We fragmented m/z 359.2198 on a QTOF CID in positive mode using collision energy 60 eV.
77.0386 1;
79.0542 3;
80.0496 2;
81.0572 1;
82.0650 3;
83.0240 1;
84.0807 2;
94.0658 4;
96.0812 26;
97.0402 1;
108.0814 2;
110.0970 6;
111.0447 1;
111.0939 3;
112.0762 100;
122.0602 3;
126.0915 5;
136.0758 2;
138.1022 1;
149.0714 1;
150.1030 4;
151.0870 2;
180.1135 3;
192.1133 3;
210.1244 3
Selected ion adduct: [M+H]+
Candidate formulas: C23H31FS (-1.5 ppm), C18H26N6O2 (+2.2 ppm), C13H32FN4O4P (-5.6 ppm), C17H33F3O2S (-7.9 ppm); 40 CHNOPSFCl formulas within 10 ppm
MolecularFormula: C18H26N6O2
What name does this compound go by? 1-[(4,5-dicyclopropyl-4H-1,2,4-triazol-3-yl)methyl]-3-[(3-methyl-1,2,4-oxadiazol-5-yl)methyl]piperidin-3-ol
Proposed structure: C1N(Cc2nnc(C3CC3)n2C2CC2)CCCC1(O)Cc1nc(C)no1
